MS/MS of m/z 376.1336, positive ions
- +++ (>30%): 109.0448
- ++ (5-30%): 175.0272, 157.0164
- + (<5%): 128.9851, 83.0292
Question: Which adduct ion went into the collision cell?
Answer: [M+H]+
Question: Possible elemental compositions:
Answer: C18H19ClFN5O (+0.3 ppm), C20H23Cl2N3 (-1.5 ppm), C14H21N3O9 (-3.9 ppm), C10H17F4N7O4 (-4.0 ppm); 51 CHNOPSFCl formulas within 5 ppm
Question: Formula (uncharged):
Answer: C18H19ClFN5O
Question: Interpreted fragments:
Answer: 157.0164 C6H6ClN2O+, 128.9851 C4H2ClN2O+, 109.0448 C7H6F+
Question: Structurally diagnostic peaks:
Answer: 109.0448 = fluorobenzyl
Question: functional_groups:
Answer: amide, benzene ring, pyrazole, aryl fluoride, aryl chloride
Question: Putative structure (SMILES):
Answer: CCn1cc(Cl)c(C(=O)Nc2c(C)nn(Cc3cccc(F)c3)c2C)n1
Question: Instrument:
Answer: Orbitrap ID-X
Question: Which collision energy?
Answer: NCE 60%
